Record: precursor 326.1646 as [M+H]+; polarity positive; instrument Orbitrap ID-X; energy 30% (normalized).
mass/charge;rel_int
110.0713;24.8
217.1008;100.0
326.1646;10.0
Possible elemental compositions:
C14H23N5O2S (+0.2 ppm), C9H24ClN9S (+2.9 ppm), C13H27NO6S (+4.4 ppm); 16 CHNOPSFCl formulas within 5 ppm
Give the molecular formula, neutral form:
C14H23N5O2S
Which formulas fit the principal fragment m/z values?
217.1008 C9H17N2O2S+, 110.0713 C5H8N3+
Best-matching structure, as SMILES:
C1(NS(=O)(=O)C2CC2)CCCN(Cc2nnc3n2CCC3)C1
